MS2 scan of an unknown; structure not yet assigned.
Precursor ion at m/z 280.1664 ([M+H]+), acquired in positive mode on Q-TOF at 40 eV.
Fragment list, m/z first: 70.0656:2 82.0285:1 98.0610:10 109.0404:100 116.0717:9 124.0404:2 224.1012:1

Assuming [M+H]+, subtracting the adduct gives 280.1664 - 1.0073 = 279.1591 Da for the neutral.
Formula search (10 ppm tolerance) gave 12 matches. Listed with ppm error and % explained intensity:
C11H22FN3O4 -1.1 ppm, 98%
C12H26NO4P -2.9 ppm, 96%
C14H21N3O3 +3.0 ppm, 100%
C13H26ClNO3 -3.6 ppm, 88%
Formula C14H21N3O3 matches the most product ion signal (+3.0 ppm, 6 rings plus double bonds).
My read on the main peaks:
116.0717 C5H10NO2+, loss of C9H12N2O
109.0404 C5H5N2O+, loss of C9H17NO2
98.0610 C5H8NO+, loss of C9H14N2O2
We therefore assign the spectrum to OC(=O)C1CCN(C(=O)c2cnn(C(C)(C)C)c2C)C1, a compound of formula C14H21N3O3.
